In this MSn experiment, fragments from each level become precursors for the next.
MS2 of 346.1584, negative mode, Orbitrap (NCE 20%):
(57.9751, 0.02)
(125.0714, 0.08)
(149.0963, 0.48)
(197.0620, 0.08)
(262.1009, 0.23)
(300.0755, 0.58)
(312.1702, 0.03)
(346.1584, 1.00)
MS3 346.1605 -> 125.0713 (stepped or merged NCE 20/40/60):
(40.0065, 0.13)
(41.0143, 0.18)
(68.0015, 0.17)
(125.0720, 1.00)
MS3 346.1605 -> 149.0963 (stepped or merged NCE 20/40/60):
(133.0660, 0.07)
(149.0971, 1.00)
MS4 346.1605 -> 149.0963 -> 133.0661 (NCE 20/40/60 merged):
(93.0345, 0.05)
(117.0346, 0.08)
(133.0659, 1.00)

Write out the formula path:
C18H24N3O2S- -(C8H11N3OS)-> C10H13O- -(CH4)-> C9H9O-
Which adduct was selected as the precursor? [M-H]-. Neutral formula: C18H25N3O2S. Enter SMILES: CCCCC(=O)Nc1nnc(COc2ccc(C(C)(C)C)cc2)s1.
